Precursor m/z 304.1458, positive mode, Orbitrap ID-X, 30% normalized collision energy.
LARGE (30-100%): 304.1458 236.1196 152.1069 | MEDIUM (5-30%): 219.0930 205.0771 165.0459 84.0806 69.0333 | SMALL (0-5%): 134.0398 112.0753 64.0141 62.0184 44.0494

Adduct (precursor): [M+H]+
Anyone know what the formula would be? C16H18FN3O2
Elucidated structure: CN(CC1CN(c2nc3ccc(F)cc3o2)C1)C(=O)C1CC1
